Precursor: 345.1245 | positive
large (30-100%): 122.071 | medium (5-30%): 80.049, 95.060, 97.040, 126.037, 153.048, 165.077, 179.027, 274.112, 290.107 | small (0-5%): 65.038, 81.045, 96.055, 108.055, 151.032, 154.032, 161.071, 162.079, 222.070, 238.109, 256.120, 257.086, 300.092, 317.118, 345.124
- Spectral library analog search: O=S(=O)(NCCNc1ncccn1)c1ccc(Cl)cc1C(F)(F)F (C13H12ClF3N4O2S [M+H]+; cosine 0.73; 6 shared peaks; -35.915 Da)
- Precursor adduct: [M+H]+
- What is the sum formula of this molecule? C14H16N8OS
- Label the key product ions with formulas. 165.077 C7H9N4O+; 126.037 C6H8NS+; 122.071 C6H8N3+
- Molecular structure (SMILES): c1ccnc(NCCNC(=O)c2c(-n3cnnn3)sc(C)c2C)n1
- Which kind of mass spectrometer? Orbitrap ID-X, MSn scans merged into one pseudo-MS2
- Energy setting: merged NCE 15/20/40/60
